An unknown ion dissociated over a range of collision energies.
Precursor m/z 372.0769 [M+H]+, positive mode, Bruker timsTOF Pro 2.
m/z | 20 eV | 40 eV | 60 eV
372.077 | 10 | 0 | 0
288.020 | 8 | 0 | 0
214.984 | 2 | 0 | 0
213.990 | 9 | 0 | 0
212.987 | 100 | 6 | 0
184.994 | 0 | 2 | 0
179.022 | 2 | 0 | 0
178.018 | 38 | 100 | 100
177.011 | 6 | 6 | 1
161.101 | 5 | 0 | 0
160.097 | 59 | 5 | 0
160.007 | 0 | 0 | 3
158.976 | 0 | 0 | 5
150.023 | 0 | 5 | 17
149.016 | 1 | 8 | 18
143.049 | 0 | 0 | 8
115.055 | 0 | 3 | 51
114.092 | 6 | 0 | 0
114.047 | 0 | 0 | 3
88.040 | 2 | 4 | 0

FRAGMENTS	212.987 C10H7Cl2O+; 160.097 C7H14NO3+; 150.023 C9H7Cl+; 149.016 C9H6Cl+; 115.055 C9H7+
FORMULA	C17H19Cl2NO4
SMILES	O=C(O)CN(C(=O)C1CC1c1ccc(Cl)cc1Cl)C1CCOCC1
